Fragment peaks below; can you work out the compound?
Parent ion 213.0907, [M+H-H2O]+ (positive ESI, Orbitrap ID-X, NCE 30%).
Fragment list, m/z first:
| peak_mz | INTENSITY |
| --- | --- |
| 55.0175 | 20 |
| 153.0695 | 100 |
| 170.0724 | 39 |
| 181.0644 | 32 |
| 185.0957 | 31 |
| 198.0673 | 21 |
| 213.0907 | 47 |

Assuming [M+H-H2O]+, subtracting the adduct gives 213.0907 + 17.0033 = 230.0940 Da for the neutral.
Searched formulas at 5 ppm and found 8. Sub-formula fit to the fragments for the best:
C14H14O3 -1.3 ppm, 100%
C5H16FN4O3P -1.8 ppm, 100%
C6H16ClFN4O2 -2.6 ppm, 51%
C8H15N4O2P +3.2 ppm, 24%
C9H14F4O2 +4.3 ppm, 8%
Equal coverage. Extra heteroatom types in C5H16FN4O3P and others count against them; C14H14O3 stands (-1.3 ppm, RDBE 8).
Working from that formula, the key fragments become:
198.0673 C13H10O2+, loss of a methyl radical (CH3)
185.0957 C13H13O+, loss of carbon monoxide (CO)
181.0644 C13H9O+, loss of methanol (CH4O)
170.0724 C12H10O+, loss of C2H3O
153.0695 C12H9+, loss of C2H4O2
55.0175 C3H3O+, loss of C11H10O
Pretty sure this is Kawain, C14H14O3, SMILES COC1=CC(=O)OC(C=Cc2ccccc2)C1.
Chemotaxonomic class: Kavalactones
